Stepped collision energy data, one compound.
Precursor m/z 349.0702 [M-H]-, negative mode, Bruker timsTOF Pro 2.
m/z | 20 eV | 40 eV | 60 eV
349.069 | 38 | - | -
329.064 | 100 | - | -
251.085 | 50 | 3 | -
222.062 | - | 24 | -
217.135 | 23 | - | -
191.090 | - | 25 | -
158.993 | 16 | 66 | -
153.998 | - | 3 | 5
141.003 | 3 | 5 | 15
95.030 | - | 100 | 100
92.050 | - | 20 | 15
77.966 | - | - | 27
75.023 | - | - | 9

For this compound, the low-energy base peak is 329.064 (C13H17N2O4S2-) and the high-energy base peak is 95.030 (C6H4F-).
Question: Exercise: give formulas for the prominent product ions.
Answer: 329.064 C13H17N2O4S2-, 251.085 C12H15N2O2S-, 158.993 C6H4FO2S-, 95.030 C6H4F-, 92.050 C6H6N-, 77.966 NO2S-
Question: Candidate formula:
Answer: C13H19FN2O4S2
Question: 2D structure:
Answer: CS(=O)(=O)NCC1CCCCN1S(=O)(=O)c1ccccc1F
